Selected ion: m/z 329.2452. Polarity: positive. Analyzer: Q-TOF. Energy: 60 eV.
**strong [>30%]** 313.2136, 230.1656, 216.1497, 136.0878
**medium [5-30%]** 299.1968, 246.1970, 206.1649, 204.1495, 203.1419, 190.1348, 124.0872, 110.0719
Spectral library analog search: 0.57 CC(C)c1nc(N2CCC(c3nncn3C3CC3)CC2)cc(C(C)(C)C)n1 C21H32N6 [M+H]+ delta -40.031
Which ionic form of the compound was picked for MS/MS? [M+H]+
Possible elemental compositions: C18H28N6 (+1.2 ppm), C12H30F2N6O2 (-5.8 ppm), C15H32N6S (-9.1 ppm), C18H33FN2S (+9.4 ppm); 11 CHNOPSFCl formulas within 10 ppm
Suggest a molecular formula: C18H28N6
What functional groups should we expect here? pyrrolidine, pyrimidine
Top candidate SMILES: CC(C)c1nc(N2CCC(c3nncn3C)C2)cc(C(C)(C)C)n1
State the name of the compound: 4-tert-butyl-6-[3-(4-methyl-4H-1,2,4-triazol-3-yl)pyrrolidin-1-yl]-2-(propan-2-yl)pyrimidine
